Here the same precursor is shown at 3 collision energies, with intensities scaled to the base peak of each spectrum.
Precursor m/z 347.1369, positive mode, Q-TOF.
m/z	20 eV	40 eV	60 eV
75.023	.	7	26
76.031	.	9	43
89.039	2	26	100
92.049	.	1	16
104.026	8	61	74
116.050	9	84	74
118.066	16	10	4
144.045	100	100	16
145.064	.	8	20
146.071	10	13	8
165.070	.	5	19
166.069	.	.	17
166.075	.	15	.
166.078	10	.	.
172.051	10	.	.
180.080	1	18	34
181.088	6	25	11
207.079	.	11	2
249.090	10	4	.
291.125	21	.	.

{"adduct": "[M+H]+", "fragments": "181.088 C13H11N+, 180.080 C13H10N+, 146.071 C8H8N3+, 118.066 C8H8N+, 116.050 C8H6N+, 92.049 C6H6N+, 89.039 C7H5+, 76.031 C6H4+", "formula": "C17H14N8O", "smiles": "Cc1cc(NC(=O)c2ccc(-n3ccnn3)cc2)ccc1-n1cnnn1"}
